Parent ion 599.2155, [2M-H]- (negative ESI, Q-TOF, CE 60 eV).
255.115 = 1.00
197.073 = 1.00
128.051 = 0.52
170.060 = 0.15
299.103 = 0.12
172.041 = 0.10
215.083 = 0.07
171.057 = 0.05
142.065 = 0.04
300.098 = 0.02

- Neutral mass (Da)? 300.1110
- Predicted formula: C16H16N2O4
- Identify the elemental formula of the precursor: C32H31N4O8-
- Peak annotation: 299.103 C16H15N2O4-; 255.115 C15H15N2O2-; 215.083 C12H11N2O2-; 197.073 C12H9N2O-; 171.057 C10H7N2O-; 170.060 C11H8NO-; 128.051 C9H6N-
- Enter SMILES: O=C(O)CC1COCCN1C(=O)c1ccc2ncccc2c1
